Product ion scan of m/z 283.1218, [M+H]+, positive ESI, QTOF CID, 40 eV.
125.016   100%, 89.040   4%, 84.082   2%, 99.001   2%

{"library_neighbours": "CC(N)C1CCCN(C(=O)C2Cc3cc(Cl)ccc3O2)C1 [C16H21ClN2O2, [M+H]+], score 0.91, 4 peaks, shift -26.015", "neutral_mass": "282.1135", "formula": "C14H19ClN2O2", "precursor_ion": "C14H20ClN2O2+", "fragments": "125.016 C7H6Cl+; 89.040 C7H5+", "smiles": "NCC1CCCN1C(=O)COCc1ccccc1Cl", "name": "1-[2-(aminomethyl)pyrrolidin-1-yl]-2-[(2-chlorophenyl)methoxy]ethan-1-one"}
